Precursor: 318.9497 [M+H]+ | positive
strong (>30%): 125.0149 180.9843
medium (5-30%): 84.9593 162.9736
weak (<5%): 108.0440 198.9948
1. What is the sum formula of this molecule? C10H8ClIN2
2. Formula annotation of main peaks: 125.0149 C7H6Cl+
3. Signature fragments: 125.0149 = chlorobenzyl
4. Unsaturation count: 7
5. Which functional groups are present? benzene ring; pyrazole; aryl chloride
6. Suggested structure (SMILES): Clc1ccccc1Cn1cc(I)cn1
7. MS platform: Orbitrap ID-X
8. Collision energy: 30% (normalized)
